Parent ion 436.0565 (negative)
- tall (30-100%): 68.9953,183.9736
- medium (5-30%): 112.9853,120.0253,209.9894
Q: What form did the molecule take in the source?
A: [M+Cl]-
Q: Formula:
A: C19H17ClFN5S
Q: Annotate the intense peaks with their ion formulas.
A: 209.9894 C8H5ClN3S-; 183.9736 C6H3ClN3S-; 120.0253 C7H3FN-
Q: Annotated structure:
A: N#Cc1cc(CN2CCC(Nc3ncnc4sc(Cl)cc34)CC2)ccc1F
Q: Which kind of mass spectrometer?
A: Orbitrap ID-X
Q: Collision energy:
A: NCE 60%
